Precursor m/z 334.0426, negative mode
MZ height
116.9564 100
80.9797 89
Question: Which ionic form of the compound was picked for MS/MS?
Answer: [M-H]-
Question: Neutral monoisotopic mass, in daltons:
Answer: 335.0495
Question: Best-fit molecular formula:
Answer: C15H14ClN3O2S
Question: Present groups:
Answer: amide, furan, thiophene, imidazole, aryl chloride
Question: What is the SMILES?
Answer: Cn1cc(-c2ccco2)nc1CCNC(=O)c1ccc(Cl)s1
Question: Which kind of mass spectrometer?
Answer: Orbitrap ID-X
Question: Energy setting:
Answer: NCE 60%
